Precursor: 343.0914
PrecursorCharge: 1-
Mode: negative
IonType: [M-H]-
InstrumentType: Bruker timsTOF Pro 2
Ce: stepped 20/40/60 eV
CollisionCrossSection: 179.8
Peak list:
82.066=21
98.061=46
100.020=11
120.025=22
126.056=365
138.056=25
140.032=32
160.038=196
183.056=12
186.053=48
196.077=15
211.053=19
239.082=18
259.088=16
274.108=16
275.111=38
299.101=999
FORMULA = C15H15F3N2O4
FRAGMENTS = 299.101 C14H14F3N2O2-, 186.053 C9H7F3N-, 160.038 C7H5F3N-, 140.032 C7H4F2N-, 126.056 C6H8NO2-, 98.061 C5H8NO-
SMILES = CC(C(=O)O)C(=O)NC1CCN(c2ccccc2C(F)(F)F)C1=O
